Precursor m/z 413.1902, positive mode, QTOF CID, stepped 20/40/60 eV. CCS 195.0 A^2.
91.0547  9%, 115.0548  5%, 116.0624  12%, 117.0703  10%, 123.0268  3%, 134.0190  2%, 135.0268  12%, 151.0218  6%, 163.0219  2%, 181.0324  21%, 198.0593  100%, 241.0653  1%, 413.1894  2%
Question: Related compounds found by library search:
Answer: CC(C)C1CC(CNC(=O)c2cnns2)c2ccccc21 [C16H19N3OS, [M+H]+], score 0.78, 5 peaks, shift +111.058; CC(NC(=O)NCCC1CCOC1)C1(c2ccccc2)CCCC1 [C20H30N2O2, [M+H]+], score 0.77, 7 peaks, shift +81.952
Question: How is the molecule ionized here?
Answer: [M+H]+
Question: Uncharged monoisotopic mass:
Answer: 412.1821
Question: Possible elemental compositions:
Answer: C23H28N2O3S (+2.1 ppm), C11H28F3N6O5P (+4.5 ppm), C10H28ClF3N10S (-7.4 ppm), C14H29ClF4N4O3 (-8.5 ppm), C20H29ClF4O2 (+9.0 ppm); 122 CHNOPSFCl formulas within 10 ppm
Question: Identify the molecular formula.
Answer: C23H28N2O3S
Question: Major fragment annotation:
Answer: 198.0593 C9H12NO2S+; 181.0324 C9H9O2S+; 151.0218 C8H7OS+; 135.0268 C8H7S+; 117.0703 C9H9+; 116.0624 C9H8+; 115.0548 C9H7+; 91.0547 C7H7+
Question: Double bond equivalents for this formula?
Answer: 11
Question: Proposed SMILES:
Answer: O=C(NCC1CS(=O)(=O)c2ccccc21)NC1CCCC(c2ccccc2)CC1
